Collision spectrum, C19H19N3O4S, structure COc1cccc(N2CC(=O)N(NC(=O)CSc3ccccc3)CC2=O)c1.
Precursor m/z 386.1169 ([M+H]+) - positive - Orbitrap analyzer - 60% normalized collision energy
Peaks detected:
44.979 (17)
56.013 (6)
108.057 (2)
123.026 (36)
133.052 (4)
134.060 (3)
136.075 (100)
148.075 (15)
164.070 (6)
178.086 (2)
191.082 (15)
206.081 (9)
